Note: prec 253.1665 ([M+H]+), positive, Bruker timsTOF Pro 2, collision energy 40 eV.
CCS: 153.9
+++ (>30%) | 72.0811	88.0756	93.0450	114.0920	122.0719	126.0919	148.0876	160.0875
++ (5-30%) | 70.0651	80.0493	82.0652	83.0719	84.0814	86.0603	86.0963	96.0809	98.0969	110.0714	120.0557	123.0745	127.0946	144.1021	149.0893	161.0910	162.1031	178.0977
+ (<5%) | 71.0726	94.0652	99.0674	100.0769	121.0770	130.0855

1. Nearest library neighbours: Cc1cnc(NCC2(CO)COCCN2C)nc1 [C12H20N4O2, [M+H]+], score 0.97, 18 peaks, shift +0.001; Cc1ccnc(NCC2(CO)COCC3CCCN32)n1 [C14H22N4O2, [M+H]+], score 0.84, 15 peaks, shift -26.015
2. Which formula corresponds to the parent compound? C12H20N4O2
3. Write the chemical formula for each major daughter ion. 160.0875 C9H10N3+, 148.0876 C8H10N3+, 126.0919 C7H12NO+, 122.0719 C6H8N3+, 114.0920 C6H12NO+, 93.0450 C5H5N2+, 88.0756 C4H10NO+, 72.0811 C4H10N+
4. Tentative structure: Cc1ccnc(NCC2(CO)COCCN2C)n1
